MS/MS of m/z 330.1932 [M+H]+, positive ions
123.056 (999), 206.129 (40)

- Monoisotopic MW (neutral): 329.1852
- What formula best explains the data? C17H23N5O2
- Canonical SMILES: n1nc(C2CCCCN2C(=O)c2cn(C)nc2C)oc1C1CCC1
- Which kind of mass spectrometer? Bruker timsTOF Pro 2
- Energy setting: stepped 20/40/60 eV
- CCS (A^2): 183.1
